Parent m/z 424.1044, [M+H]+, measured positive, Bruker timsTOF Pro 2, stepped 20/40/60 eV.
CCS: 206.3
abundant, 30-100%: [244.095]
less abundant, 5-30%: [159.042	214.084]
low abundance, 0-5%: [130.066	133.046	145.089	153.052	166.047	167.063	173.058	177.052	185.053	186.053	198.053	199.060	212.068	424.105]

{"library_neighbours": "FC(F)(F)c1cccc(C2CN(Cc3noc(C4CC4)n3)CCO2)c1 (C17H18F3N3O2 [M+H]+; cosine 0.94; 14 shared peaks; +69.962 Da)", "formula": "C20H17ClF3N3O2", "smiles": "FC(F)(F)c1ccc(C2CN(Cc3nc(-c4cccc(Cl)c4)no3)CCO2)cc1"}
